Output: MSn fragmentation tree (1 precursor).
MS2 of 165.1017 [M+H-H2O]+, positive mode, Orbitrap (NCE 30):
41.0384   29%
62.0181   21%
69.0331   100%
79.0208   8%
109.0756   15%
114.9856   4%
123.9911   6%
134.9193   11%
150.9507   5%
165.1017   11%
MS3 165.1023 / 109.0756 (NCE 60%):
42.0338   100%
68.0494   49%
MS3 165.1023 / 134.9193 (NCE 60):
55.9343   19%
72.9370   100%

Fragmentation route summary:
C9H13N2O+, minus C3H4O gives C6H9N2+
Formula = C9H14N2O2
Smiles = OC(=O)C(C)Cn1nc(C)cc1C
